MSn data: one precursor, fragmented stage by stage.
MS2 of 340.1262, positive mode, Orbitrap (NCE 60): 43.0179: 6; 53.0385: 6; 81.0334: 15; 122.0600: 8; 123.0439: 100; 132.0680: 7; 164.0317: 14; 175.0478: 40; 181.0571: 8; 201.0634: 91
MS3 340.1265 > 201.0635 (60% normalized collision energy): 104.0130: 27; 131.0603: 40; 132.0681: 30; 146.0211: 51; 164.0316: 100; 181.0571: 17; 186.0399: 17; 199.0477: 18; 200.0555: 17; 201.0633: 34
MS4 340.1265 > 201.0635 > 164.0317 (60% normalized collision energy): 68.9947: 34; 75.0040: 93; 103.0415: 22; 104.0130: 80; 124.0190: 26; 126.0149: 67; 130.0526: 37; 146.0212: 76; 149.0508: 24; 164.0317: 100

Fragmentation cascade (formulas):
C16H17F3N3O2+ -(C7H9NO2)-> C9H8F3N2+ -(FH4N)-> C9H4F2N+
- Adduct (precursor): [M+H]+
- From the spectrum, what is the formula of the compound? C16H16F3N3O2
- Compound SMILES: Cc1cc(C(=O)NC2CN(c3cc(C(F)(F)F)ccn3)C2)c(C)o1
